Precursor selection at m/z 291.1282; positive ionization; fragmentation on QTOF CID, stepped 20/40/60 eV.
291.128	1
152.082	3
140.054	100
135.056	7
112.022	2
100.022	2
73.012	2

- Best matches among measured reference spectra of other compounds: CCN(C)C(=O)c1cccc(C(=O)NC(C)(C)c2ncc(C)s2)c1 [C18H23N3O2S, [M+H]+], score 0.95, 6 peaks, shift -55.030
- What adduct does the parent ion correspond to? [M+H]+
- Formulas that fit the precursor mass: C14H18N4OS (+2.7 ppm), C10H18N4O6 (-5.9 ppm), C18H20ClF (-9.8 ppm); 29 CHNOPSFCl formulas within 10 ppm
- Give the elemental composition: C14H18N4OS
- In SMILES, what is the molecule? C(=O)(NC(C)(C)c1nc(C)cs1)c1cc(C2CC2)[nH]n1
